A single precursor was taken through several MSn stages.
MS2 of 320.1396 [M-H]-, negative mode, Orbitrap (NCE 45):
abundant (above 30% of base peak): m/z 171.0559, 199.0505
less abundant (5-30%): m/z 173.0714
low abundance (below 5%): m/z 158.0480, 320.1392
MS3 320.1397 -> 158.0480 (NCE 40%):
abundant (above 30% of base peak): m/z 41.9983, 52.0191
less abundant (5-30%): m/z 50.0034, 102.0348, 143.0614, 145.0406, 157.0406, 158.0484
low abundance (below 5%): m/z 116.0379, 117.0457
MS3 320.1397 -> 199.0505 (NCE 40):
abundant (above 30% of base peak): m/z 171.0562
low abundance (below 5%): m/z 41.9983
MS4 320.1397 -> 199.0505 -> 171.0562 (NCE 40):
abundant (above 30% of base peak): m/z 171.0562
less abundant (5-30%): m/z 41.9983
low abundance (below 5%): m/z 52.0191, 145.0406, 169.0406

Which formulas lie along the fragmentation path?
C19H18N3O2- -(C10H12NO)-> C9H6N2O-
C19H18N3O2- -(C8H11N)-> C11H7N2O2- -(CO)-> C10H7N2O-
Question: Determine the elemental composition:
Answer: C19H19N3O2
Question: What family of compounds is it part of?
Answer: Diazanaphthalenes / Benzodiazines
Question: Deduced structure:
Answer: [nH]1c(CCC(=O)NC(C)c2ccccc2)nc2ccccc2c1=O
